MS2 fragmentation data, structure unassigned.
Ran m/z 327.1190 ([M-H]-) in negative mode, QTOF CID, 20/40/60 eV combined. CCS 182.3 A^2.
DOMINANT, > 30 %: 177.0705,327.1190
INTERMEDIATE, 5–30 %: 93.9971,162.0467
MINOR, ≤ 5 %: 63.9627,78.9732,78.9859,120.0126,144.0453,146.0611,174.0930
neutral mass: 328.1257
formula: C15H21FN2O3S
rdbe: 6
groups: amide, sulfonamide, benzene ring, piperidine, aryl fluoride
smiles: O=S(C)(=O)NC1CCN(C(=O)CCc2ccccc2F)CC1
name: N-{1-[3-(2-fluorophenyl)propanoyl]piperidin-4-yl}methanesulfonamide
